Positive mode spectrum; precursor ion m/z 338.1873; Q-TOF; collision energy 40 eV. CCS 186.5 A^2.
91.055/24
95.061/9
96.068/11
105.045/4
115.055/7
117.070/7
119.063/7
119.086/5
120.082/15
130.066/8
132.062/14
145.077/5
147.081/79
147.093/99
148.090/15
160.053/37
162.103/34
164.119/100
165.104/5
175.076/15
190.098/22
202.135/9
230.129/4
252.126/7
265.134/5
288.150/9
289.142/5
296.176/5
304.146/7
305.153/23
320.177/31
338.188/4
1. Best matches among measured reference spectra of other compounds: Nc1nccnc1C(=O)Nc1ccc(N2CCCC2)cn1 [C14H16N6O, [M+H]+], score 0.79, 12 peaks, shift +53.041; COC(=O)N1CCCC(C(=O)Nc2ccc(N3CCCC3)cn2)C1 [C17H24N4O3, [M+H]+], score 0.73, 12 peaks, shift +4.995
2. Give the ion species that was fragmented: [M+H]+
3. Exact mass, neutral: 337.1790
4. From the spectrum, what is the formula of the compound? C20H23N3O2
5. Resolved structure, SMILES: COc1ccccc1C1CC1C(=O)Nc1ccc(N2CCCC2)cn1
6. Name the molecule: 2-(2-methoxyphenyl)-N-[5-(pyrrolidin-1-yl)pyridin-2-yl]cyclopropane-1-carboxamide
